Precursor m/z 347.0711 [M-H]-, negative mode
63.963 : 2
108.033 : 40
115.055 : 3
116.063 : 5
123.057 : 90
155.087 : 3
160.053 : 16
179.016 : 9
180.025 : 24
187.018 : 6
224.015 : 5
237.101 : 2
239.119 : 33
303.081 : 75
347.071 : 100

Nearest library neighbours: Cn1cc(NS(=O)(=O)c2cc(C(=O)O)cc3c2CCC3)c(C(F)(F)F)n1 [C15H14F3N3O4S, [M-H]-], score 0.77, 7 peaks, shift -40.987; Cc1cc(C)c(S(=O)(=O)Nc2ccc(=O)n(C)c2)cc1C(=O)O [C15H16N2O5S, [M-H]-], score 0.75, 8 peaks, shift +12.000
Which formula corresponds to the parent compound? C16H16N2O5S
Interpreted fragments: 303.081 C15H15N2O3S-; 123.057 C6H7N2O-; 108.033 C5H4N2O-
From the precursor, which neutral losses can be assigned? CO2 (carbon dioxide) to 303.081
DBE: 10
Which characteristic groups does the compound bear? carboxylic acid; sulfonamide; benzene ring; pyridine
Q: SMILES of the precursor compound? Cn1cccc(NS(=O)(=O)c2cc(C(=O)O)cc3c2CCC3)c1=O
MS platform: Bruker timsTOF Pro 2
Collision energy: stepped 20/40/60 eV
CCS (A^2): 171.2
